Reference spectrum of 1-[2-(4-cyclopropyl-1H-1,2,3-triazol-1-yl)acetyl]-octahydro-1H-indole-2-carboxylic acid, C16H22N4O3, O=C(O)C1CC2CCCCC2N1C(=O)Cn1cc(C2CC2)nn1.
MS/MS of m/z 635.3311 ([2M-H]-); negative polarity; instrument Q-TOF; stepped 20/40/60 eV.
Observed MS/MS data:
mass 317.1632; y 100; annotation C16H21N4O3-
mass 245.1657; y 8
mass 217.1345; y 3
mass 168.1029; y 10; annotation C9H14NO2-
Collision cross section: 254.7
